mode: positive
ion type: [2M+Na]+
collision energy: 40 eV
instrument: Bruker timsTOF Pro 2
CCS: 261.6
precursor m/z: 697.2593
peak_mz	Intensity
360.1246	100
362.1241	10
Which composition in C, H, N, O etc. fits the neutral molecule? C17H23NO4S
Determine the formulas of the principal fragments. 360.1246 C17H23NNaO4S+
In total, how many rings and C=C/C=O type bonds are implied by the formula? 7
